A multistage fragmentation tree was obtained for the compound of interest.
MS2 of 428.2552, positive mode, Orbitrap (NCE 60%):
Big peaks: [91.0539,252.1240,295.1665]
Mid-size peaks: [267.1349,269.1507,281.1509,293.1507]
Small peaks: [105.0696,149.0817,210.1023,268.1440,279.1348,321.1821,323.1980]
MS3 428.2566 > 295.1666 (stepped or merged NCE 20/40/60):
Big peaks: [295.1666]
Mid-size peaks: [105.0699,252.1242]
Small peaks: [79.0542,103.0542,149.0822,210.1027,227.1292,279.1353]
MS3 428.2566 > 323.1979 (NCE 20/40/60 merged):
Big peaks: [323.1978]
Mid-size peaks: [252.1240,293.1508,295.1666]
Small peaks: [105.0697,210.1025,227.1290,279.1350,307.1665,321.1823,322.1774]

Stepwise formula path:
C25H30N7+ -(C9H11N)-> C16H19N6+
C25H30N7+ -(C7H7N)-> C18H23N6+
- Note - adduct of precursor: [M+H]+
- Elemental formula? C25H29N7
- What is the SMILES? c1(N2CCN(Cc3ccccc3)CC2)nc(Nc2ccc(C)c(C)c2)c2cnn(C)c2n1
- What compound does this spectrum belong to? 6-(4-benzylpiperazin-1-yl)-N-(3,4-dimethylphenyl)-1-methyl-1H-pyrazolo[3,4-d]pyrimidin-4-amine
